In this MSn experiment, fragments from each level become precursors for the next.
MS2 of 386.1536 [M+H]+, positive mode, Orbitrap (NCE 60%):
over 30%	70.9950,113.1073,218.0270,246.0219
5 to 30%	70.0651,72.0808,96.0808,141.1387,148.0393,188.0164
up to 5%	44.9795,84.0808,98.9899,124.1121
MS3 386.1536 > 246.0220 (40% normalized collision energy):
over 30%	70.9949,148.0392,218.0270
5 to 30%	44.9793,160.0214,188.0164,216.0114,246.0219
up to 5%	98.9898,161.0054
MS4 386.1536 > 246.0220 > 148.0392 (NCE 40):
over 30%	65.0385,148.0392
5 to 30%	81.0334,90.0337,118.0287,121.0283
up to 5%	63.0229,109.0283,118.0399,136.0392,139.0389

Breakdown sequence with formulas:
C20H24N3O3S+ -(C8H16N2)-> C12H8NO3S+
{"formula": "C20H23N3O3S", "smiles": "c1(-c2nc(CC(=O)N3CCC(N4CCCC4)C3)cs2)ccc2c(c1)OCO2"}
